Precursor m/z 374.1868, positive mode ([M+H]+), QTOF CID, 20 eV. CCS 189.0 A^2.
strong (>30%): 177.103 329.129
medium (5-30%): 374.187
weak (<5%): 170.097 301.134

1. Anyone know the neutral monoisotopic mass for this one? 373.1790
2. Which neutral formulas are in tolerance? C23H23N3O2 (+1.3 ppm), C20H24FN3O3 (-1.7 ppm), C14H32ClN3O4S (-1.8 ppm), C21H28NO3P (-3.1 ppm), C21H22F3N3 (+7.9 ppm); 69 CHNOPSFCl formulas within 10 ppm
3. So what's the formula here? C23H23N3O2
4. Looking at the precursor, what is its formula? C23H24N3O2+
5. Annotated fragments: 329.129 C21H17N2O2+, 177.103 C10H13N2O+, 170.097 C12H12N+
6. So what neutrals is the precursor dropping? C2H7N (dimethylamine or ethylamine) to 329.129
7. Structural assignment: CN(C)C(=O)c1cccc(NCC(=O)Nc2ccccc2-c2ccccc2)c1
